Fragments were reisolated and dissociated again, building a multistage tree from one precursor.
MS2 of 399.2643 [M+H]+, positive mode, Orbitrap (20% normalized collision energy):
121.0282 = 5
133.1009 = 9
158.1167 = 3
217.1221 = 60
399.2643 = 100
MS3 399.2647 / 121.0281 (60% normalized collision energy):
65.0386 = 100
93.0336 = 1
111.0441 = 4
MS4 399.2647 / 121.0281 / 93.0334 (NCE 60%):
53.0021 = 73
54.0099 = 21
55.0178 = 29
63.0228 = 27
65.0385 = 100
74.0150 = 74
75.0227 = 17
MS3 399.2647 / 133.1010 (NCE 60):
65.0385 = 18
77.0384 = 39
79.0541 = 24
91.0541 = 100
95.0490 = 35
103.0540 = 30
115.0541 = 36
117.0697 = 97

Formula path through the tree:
C24H35N2O3+, minus C17H30N2O gives C7H5O2+, minus CO gives C6H5O+
C24H35N2O3+, minus C14H22N2O3 gives C10H13+
formula	C24H34N2O3
smiles	O=C(c1ccc(OCC2CCCCC2)cc1)N1CC2(CCNCC2)C2COCC21
